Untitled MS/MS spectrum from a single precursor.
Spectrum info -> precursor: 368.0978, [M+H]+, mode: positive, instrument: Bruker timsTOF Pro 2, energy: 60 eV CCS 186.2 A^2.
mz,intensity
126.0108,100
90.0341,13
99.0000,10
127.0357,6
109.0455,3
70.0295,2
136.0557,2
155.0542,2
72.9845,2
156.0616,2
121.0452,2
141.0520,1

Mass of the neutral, [M+H]+ basis: 368.0978 - 1.0073 = 367.0905 Da
Formula: C17H16ClF2N3O2, +1.7 ppm, RDBE 10 (one of 116 candidates at 10 ppm).
Major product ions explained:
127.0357 C7H5F2+, loss of C10H12ClN3O2
90.0341 C6H4N+, loss of C11H13ClF2N2O2
Here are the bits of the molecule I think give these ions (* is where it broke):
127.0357 *C(*)c1ccc(F)cc1F
90.0341 *Cc1ccc(*)cn1
Identified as O=C(NCc1ccc(Cl)cn1)N1CCOC(c2ccc(F)cc2F)C1 (molecular formula C17H16ClF2N3O2).
